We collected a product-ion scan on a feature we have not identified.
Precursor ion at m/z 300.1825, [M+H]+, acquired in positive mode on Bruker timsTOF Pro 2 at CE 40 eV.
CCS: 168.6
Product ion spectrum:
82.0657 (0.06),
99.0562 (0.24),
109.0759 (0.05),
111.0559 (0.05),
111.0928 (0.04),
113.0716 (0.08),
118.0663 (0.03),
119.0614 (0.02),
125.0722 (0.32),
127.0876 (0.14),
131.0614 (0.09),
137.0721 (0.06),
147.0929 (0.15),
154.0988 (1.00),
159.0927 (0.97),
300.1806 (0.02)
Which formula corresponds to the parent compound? C16H21N5O
Canonical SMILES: CCn1c(CN2CC(N3CCNC3=O)C2)nc2ccccc21
